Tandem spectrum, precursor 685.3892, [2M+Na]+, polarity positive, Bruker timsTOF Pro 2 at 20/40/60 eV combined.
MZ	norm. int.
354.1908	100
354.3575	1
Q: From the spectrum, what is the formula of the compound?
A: C17H25N5O2
